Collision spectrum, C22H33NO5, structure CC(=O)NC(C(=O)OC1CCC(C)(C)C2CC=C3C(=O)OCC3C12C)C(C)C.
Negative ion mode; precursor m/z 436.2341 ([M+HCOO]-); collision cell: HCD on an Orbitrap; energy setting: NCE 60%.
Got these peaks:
• 44.9978 → 999
• 112.0766 → 63
• 140.0715 → 177
